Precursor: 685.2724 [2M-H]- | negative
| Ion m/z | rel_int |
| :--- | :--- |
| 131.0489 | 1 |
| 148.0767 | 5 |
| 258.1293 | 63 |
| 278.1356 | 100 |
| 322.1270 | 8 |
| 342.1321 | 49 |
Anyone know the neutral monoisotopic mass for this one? 343.1395
Anyone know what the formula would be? C17H20F3NO3
Fragment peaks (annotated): 342.1321 C17H19F3NO3-; 278.1356 C16H18F2NO-; 148.0767 C9H10NO-
Structure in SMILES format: O=C(CCc1ccc(C(=O)O)cc1)NC1CCC(C(F)(F)F)CC1
What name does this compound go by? 4-(2-{[4-(trifluoromethyl)cyclohexyl]carbamoyl}ethyl)benzoic acid
Which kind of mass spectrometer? Bruker timsTOF Pro 2
Which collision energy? 60 eV
CCS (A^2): 250.2
